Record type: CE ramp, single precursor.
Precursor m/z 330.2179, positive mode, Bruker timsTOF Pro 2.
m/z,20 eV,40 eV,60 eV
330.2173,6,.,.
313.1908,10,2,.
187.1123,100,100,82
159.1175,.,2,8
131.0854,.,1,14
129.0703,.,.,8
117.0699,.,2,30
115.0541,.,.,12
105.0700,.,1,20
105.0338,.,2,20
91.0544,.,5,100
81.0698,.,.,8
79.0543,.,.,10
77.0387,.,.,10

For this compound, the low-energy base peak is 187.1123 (C13H15O+) and the high-energy base peak is 91.0544 (C7H7+).
ADDUCT: [M+H]+
FRAGMENTS: 313.1908 C19H25N2O2+; 187.1123 C13H15O+; 131.0854 C10H11+; 117.0699 C9H9+; 115.0541 C9H7+; 105.0700 C8H9+; 105.0338 C7H5O+; 91.0544 C7H7+
FORMULA: C19H27N3O2
SMILES: C1CC(NC(=O)c2ccc(C3CCCCC3)cc2)CCN1C(N)=O
